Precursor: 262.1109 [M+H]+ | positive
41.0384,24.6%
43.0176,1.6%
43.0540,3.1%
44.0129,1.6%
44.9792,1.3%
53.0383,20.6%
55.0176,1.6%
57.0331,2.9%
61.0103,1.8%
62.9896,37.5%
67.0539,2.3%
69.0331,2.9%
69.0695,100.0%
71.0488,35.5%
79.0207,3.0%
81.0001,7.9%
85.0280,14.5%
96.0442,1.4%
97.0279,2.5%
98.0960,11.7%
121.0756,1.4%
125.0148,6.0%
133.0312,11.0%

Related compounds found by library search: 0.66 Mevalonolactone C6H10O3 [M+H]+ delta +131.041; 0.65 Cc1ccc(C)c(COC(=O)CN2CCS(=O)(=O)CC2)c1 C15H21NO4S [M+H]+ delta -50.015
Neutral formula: C11H19NO4S
Major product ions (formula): 71.0488 C4H7O+; 69.0695 C5H9+; 62.9896 CH3OS+
Molecular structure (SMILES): CS(=O)(=O)CC1(C(=O)NC2CCCC2)COC1
Instrument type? Orbitrap ID-X
Energy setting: NCE 60%
